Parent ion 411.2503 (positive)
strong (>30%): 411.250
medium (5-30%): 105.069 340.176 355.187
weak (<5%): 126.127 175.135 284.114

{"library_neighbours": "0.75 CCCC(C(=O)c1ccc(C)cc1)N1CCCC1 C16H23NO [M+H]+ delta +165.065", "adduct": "[M+H]+", "formula": "C22H30N6O2", "neutral_losses": "C4H8 (butene) to 355.187; C4H9N (pyrrolidine) to 340.176", "class": "Organoheterocyclic compounds > Pteridines and derivatives", "smiles": "CCCCOc1nc(N)c2c(n1)N(Cc1cccc(CN3CCCC3)c1)CC(=O)N2", "name": "Vesatolimod", "instrument": "Orbitrap ID-X", "collision_energy": "NCE 20%"}
